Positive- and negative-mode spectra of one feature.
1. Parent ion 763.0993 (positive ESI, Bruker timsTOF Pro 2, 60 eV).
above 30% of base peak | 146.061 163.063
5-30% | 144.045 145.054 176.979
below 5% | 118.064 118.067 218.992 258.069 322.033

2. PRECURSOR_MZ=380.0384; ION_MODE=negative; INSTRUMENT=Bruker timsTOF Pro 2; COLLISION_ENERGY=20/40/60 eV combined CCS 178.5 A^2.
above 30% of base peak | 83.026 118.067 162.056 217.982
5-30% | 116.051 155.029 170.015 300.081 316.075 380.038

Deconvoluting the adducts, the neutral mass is 381.0460 from 763.0993 as [2M+H]+, 381.0457 from 380.0384 as [M-H]-.
{"formula": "C15H15N3O5S2", "fragments": "from the [2M+H]+ precursor, 176.979 C4H5N2O2S2+; 146.061 C9H8NO+; 144.045 C9H6NO+", "smiles": "C1CN(S(=O)(=O)c2sc(NC(C)=O)nc2C)c2c1cccc2C(=O)O", "name": "1-[(2-acetamido-4-methyl-1,3-thiazol-5-yl)sulfonyl]-2,3-dihydro-1H-indole-7-carboxylic acid"}
